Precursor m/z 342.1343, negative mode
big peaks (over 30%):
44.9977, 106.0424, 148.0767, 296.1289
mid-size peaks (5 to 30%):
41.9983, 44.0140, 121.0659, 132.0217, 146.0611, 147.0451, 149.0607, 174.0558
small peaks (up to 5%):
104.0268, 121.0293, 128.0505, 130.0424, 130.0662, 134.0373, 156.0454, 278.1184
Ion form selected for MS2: [M+HCOO]-. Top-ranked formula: C18H19NO3. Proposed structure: COc1cccc(CC(=O)NC2c3ccccc3CC2O)c1. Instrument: Orbitrap ID-X, MSn scans merged into one pseudo-MS2. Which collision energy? stepped or merged NCE 15/20/40/60.
